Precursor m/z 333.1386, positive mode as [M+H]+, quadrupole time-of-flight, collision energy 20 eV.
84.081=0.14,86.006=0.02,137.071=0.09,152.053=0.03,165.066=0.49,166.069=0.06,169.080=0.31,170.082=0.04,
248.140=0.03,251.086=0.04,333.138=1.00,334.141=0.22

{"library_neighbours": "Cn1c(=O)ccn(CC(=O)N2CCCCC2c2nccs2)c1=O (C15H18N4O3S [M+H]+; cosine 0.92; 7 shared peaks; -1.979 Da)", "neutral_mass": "332.1307", "candidate_formulas": "C16H20N4O2S (+1.9 ppm), C14H25N2O3PS (-3.1 ppm), C21H17FN2O (-3.5 ppm), C8H16F4N8O2 (-5.8 ppm); 65 CHNOPSFCl formulas within 10 ppm", "formula": "C16H20N4O2S", "fragments": "169.080 C8H13N2S+; 165.066 C8H9N2O2+; 84.081 C5H10N+", "diagnostic_ions": "84.081 = tetrahydropyridinium (piperidine type)", "groups": "amide; piperidine; thiazole", "smiles": "O=C(CCc1nc(C2CC2)no1)N1CCCCC1c1nccs1"}
